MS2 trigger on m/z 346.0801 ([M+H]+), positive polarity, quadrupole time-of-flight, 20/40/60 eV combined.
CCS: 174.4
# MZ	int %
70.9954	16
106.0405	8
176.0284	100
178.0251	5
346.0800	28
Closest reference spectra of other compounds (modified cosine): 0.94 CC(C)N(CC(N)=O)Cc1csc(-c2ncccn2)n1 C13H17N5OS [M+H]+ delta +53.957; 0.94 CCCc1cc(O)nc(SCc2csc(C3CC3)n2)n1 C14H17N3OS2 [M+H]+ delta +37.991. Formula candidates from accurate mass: C12H16FN5O2S2 (-0.4 ppm), C12H16N3O7P (+0.7 ppm), C15H15N5OS2 (+3.0 ppm), C12H13F2N5O3S (+6.1 ppm), C13H6F3N9 (+8.7 ppm); 96 CHNOPSFCl formulas within 10 ppm. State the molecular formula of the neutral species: C15H15N5OS2. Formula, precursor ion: C15H16N5OS2+. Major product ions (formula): 176.0284 C8H6N3S+. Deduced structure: CCCc1cc(O)nc(SCc2csc(-c3ncccn3)n2)n1.
